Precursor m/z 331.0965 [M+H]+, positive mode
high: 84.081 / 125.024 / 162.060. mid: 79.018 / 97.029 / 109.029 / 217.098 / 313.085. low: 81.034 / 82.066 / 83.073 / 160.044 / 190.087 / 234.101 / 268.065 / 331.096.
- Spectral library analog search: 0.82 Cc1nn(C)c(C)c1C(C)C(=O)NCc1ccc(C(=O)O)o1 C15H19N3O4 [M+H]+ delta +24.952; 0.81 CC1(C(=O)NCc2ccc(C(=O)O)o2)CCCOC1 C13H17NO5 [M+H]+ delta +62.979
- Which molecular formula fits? C13H18N2O6S
- Which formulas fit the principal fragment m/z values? 217.098 C12H13N2O2+, 162.060 C6H12NO2S+, 125.024 C6H5O3+, 84.081 C5H10N+, 79.018 C5H3O+
- Present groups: carboxylic acid, amide, sulfonamide, piperidine, furan
- Can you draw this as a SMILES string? CS(=O)(=O)N1CCCCC1C(=O)NCc1ccc(C(=O)O)o1
- Instrument: Bruker timsTOF Pro 2
- Energy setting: stepped 20/40/60 eV
- Collision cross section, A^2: 171.2
